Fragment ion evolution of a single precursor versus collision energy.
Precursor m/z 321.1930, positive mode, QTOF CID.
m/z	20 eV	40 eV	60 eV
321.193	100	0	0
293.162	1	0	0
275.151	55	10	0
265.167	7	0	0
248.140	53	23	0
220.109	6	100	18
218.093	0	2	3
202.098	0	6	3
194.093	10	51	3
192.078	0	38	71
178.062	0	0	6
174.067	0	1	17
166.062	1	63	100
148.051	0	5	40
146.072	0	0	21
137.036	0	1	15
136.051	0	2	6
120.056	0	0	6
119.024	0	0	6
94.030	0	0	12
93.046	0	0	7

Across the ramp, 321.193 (C16H25N4O3+) is the base peak at the low end and 166.062 (C7H8N3O2+) at the high end.
In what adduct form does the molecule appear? [M+H]+. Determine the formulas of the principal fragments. 275.151 C14H19N4O2+; 248.140 C13H18N3O2+; 220.109 C11H14N3O2+; 194.093 C9H12N3O2+; 192.078 C9H10N3O2+; 174.067 C9H8N3O+; 166.062 C7H8N3O2+; 148.051 C7H6N3O+. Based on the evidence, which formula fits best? C16H24N4O3. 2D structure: CCOC(=O)c1cnc(N2CCC(NC(=O)CC)CC2)nc1C.
